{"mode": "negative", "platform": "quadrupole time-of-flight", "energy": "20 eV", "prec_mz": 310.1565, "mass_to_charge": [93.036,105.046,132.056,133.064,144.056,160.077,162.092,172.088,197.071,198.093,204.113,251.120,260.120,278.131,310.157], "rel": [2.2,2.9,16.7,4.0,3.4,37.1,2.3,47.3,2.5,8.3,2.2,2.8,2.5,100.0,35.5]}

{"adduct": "[M-H]-", "neutral_mass": "311.1634", "formula": "C18H21N3O2", "groups": "methoxy; tertiary amine; benzene ring; pyrrolidine; imidazole", "smiles": "COC1CC(c2ncc[nH]2)N(CC2=Cc3ccccc3OC2)C1"}
